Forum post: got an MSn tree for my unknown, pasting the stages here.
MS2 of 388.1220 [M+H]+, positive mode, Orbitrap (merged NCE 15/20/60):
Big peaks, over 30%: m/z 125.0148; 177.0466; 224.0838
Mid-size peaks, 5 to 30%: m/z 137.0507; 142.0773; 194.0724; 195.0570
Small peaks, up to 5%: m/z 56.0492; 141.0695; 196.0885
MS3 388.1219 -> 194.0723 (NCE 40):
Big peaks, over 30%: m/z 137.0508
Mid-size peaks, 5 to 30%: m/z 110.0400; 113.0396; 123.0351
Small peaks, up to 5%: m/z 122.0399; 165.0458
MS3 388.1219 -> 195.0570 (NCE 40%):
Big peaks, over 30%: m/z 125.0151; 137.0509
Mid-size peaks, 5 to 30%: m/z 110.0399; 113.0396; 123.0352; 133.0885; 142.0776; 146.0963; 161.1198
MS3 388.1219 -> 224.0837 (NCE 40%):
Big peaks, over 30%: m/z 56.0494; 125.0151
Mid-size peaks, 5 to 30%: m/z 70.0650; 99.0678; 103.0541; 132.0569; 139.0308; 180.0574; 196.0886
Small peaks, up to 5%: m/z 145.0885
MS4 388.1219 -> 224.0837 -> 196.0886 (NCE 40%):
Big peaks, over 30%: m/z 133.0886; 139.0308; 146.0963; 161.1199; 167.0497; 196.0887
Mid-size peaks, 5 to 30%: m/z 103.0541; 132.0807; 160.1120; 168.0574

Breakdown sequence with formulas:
C20H20ClFN3O2+ -(C11H11ClO)-> C9H9FN3O+
C20H20ClFN3O2+ -(C9H8FN3O)-> C11H12ClO+
C20H20ClFN3O2+ -(C8H5FN2O)-> C12H15ClNO+ -(CO)-> C11H15ClN+
Q: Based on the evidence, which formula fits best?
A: C20H19ClFN3O2
Q: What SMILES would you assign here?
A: c1cc(Cl)ccc1CC1(NCc2nc(-c3ccc(F)cc3)no2)CCOC1
